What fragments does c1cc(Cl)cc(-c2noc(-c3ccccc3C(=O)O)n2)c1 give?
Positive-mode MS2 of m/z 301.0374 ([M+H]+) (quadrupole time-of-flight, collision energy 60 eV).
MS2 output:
high (30-100%): [74.0155 / 75.0232 / 76.0311 / 93.0340 / 102.0343 / 104.0265 / 111.0002 / 121.0290]
mid (5-30%): [65.0388 / 90.0343 / 149.0236]
Ion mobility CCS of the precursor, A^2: 162.1
